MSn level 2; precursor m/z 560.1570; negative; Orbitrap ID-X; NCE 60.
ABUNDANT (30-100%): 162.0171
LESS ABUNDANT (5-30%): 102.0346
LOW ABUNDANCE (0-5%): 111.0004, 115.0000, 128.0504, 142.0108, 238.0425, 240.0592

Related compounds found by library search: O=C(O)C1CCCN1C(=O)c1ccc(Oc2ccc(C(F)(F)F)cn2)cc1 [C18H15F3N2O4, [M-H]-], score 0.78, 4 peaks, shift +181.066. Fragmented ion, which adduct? [M+HCOO]-. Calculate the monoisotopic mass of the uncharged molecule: 515.1587. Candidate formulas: C27H25ClF3N3O2 (+0.1 ppm), C21H35ClFNO6S2 (+1.9 ppm), C27H27F2NO5S (+1.9 ppm), C16H28Cl2F5N7O2 (-2.7 ppm); 207 CHNOPSFCl formulas within 5 ppm. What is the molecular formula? C27H25ClF3N3O2. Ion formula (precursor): C28H26ClF3N3O4-. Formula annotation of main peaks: 162.0171 C6H3F3NO-; 142.0108 C6H2F2NO-; 102.0346 C7H4N-. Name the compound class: Phenylpropanoids and polyketides > Stilbenes. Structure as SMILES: CC(NC(=O)C(C)(C)Oc1ccc(C(F)(F)F)cn1)C(Cc1ccc(Cl)cc1)c1cccc(C#N)c1.
